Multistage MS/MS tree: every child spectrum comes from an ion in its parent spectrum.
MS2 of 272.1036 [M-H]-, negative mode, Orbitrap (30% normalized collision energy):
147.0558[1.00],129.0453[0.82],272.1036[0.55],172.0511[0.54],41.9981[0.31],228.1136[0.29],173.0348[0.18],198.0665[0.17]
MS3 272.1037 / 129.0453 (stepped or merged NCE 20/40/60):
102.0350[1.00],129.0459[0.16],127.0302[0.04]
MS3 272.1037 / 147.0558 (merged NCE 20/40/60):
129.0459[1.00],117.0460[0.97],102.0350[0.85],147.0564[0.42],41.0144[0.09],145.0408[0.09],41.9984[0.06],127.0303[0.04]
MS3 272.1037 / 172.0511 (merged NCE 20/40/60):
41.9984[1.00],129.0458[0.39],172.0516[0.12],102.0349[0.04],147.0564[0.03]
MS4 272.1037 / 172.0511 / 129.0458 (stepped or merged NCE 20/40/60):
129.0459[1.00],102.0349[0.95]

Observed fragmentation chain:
C14H14N3O3-, minus C6H9NO3 gives C8H5N2-
C14H14N3O3-, minus C5H8O2 gives C9H6N3O-, minus CHNO gives C8H5N2-
FORMULA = C14H15N3O3
SMILES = O=C(O)CCCCNC(=O)c1ccc2nccnc2c1
